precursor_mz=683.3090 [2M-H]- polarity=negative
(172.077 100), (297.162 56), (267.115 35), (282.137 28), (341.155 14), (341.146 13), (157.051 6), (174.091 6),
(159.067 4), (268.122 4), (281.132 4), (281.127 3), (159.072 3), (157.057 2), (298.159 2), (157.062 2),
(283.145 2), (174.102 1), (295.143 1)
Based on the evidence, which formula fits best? C19H22N2O4
Annotated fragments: 297.162 C18H21N2O2-, 267.115 C16H15N2O2-, 174.091 C11H12NO-, 172.077 C11H10NO-
Library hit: 1-(6-methoxy-2-methylquinoline-3-amido)cyclohexane-1-carboxylic acid
Enter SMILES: COc1ccc2nc(C)c(C(=O)NC3(C(=O)O)CCCCC3)cc2c1
Which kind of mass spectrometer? Bruker timsTOF Pro 2
Which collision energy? 60 eV
CCS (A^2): 255.0
